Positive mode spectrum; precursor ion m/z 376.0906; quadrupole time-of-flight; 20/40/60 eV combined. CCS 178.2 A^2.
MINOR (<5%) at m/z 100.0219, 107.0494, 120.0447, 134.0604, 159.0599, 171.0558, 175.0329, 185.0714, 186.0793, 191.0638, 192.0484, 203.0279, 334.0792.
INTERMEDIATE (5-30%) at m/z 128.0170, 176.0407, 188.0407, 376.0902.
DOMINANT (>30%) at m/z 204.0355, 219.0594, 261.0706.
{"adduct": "[M+H]+", "formula": "C16H17N5O2S2", "precursor_ion": "C16H18N5O2S2+", "fragments": "261.0706 C13H13N2O2S+; 219.0594 C11H11N2OS+; 188.0407 C10H8N2S+; 176.0407 C9H8N2S+; 175.0329 C9H7N2S+; 107.0494 C7H7O+; 100.0219 C4H6NS+", "groups": "amide; methoxy; thioether; benzene ring; thiazole", "smiles": "COc1ccccc1N(C(C)=O)c1nc(CSc2nncn2C)cs1", "name": "N-(2-methoxyphenyl)-N-(4-{[(4-methyl-4H-1,2,4-triazol-3-yl)sulfanyl]methyl}-1,3-thiazol-2-yl)acetamide"}
